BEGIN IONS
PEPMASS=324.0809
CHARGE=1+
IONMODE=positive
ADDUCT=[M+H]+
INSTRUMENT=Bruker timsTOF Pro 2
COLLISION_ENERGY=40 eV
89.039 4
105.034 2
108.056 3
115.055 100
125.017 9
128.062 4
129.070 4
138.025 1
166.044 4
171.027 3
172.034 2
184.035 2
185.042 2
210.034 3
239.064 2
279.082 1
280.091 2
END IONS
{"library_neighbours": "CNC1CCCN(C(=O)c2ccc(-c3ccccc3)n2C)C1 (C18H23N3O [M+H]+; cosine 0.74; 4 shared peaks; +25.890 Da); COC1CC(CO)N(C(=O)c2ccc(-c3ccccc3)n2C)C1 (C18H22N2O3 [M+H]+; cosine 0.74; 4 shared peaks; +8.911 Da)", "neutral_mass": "323.0728", "candidate_formulas": "C25H9N (+0.4 ppm), C17H13N3O2S (+2.4 ppm), C8H17Cl2F2N5O2 (+2.7 ppm), C9H14F5N3O2S (+2.9 ppm); 74 CHNOPSFCl formulas within 10 ppm", "formula": "C17H13N3O2S", "fragments": "166.044 C7H8N3S+; 115.055 C9H7+", "rdbe": "13", "smiles": "Cn1cc(-c2ncc(C(=O)OCC#Cc3ccccc3)s2)cn1"}
